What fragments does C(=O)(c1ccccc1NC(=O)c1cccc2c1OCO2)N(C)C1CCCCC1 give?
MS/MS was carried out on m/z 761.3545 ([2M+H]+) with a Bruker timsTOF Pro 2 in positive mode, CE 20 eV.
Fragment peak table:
++ (5-30%) | 268.0613 114.1286
+++ (above 30% of base peak) | 381.1824
